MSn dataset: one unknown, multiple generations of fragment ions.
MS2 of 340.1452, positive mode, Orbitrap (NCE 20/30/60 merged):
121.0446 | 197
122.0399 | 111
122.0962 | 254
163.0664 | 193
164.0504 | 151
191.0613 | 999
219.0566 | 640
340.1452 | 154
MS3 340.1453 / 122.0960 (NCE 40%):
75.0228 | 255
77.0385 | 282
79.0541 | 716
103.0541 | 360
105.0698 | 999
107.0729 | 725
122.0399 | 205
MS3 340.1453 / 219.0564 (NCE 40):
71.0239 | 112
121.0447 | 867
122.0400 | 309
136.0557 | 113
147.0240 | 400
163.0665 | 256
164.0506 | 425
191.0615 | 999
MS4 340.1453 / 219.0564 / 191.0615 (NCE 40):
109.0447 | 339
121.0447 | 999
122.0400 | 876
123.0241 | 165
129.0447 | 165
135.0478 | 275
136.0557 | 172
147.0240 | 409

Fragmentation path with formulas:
C19H19FN3O2+, minus C11H7FN2O2 gives C8H12N+
C19H19FN3O2+, minus C8H11N gives C11H8FN2O2+, minus CO gives C10H8FN2O+
Q: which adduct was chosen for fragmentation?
[M+H]+
Give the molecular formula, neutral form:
C19H18FN3O2
What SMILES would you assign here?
c1cc(F)ccc1-c1cc(=O)n(CC(=O)Nc2cc(C)ccc2C)[nH]1
Which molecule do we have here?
N-(2,5-DIMETHYLPHENYL)-2-[3-(4-FLUOROPHENYL)-5-OXO-2,5-DIHYDRO-1H-PYRAZOL-1-YL]ACETAMIDE
